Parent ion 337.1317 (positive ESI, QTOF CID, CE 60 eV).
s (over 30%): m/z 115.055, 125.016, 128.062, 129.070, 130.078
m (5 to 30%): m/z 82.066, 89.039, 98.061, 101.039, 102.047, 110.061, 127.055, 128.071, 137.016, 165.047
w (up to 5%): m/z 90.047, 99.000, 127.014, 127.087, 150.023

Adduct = [M+H]+
Neutral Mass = 336.1241
Candidate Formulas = C17H21ClN2O3 (+1.1 ppm), C11H21F4N2O3P (+5.4 ppm), C14H20F3N2O2P (+8.8 ppm); 65 CHNOPSFCl formulas within 10 ppm
Formula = C17H21ClN2O3
Fragments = 130.078 C10H10+; 129.070 C10H9+; 125.016 C7H6Cl+
Diagnostic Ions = 125.016 = chlorobenzyl
Smiles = O=C(NC1(c2ccccc2Cl)CCC1)C1CCC(C(=O)O)NC1
